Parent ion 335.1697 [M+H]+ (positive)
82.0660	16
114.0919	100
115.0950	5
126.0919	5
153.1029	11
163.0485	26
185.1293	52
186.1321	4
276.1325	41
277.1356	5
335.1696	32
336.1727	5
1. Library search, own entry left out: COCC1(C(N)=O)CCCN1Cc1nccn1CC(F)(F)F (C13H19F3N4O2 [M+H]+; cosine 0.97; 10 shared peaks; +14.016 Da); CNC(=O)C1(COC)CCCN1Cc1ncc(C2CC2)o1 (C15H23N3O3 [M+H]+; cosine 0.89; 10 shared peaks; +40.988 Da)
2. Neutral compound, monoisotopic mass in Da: 334.1617
3. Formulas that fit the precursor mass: C14H21F3N4O2 (+2.3 ppm), C13H25F3O6 (+6.3 ppm), C20H19FN4 (+9.1 ppm), C16H24F2O5 (+9.7 ppm); 38 CHNOPSFCl formulas within 10 ppm
4. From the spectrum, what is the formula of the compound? C14H21F3N4O2
5. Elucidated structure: CNC(=O)C1(COC)CCCN1Cc1nccn1CC(F)(F)F
6. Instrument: Bruker timsTOF Pro 2
7. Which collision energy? stepped 20/40/60 eV
8. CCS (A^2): 170.6
